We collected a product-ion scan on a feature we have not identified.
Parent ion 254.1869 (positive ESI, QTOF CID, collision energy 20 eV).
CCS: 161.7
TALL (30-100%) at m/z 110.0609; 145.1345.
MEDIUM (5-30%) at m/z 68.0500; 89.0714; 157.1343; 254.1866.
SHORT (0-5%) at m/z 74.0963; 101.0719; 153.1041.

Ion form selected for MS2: [M+H]+
Molecule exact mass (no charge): 253.1790
Identify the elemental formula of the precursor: C13H24N3O2+
Note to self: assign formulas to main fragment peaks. 145.1345 C7H17N2O+; 110.0609 C6H8NO+; 89.0714 C3H9N2O+
What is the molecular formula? C13H23N3O2
Which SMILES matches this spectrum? Cc1noc(C)c1CN(C)CC(=O)NC(C)(C)C
